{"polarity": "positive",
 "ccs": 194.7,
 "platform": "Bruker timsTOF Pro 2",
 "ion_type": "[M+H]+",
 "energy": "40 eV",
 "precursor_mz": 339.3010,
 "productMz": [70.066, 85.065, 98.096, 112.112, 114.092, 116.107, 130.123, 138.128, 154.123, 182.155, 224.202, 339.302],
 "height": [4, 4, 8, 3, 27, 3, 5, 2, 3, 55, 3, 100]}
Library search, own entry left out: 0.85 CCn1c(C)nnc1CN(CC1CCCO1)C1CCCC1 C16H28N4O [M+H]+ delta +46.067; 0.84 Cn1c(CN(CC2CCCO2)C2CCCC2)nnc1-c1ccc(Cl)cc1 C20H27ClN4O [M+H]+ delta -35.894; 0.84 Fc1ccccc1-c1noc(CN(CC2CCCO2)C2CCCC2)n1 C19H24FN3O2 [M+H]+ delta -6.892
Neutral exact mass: 338.2933
Which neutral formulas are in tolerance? C20H38N2O2 (+1.2 ppm), C13H35FN8O (+5.7 ppm), C15H36F2N6 (-9.5 ppm); 5 CHNOPSFCl formulas within 10 ppm
Neutral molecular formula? C20H38N2O2
Ion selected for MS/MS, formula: C20H39N2O2+
Main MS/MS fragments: 182.155 C11H20NO+, 130.123 C7H16NO+, 114.092 C6H12NO+, 98.096 C6H12N+, 85.065 C5H9O+, 70.066 C4H8N+
Assigned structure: C1(CNC2CCN(CC3CCCO3)CC2C)CCOC1C(C)(C)C
